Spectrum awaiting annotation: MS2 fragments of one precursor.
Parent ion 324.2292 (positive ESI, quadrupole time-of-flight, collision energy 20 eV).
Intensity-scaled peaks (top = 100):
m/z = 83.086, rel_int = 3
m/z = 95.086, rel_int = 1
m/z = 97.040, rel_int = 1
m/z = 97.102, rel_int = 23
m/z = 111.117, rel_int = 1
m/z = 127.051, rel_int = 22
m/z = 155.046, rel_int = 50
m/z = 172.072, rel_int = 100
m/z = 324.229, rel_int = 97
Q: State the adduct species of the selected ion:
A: [M+H]+
Q: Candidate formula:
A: C17H29N3O3
Q: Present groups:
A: amide
Q: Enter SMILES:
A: Cc1noc(COCC(=O)NC2CCCC(C(C)(C)C)CC2)n1
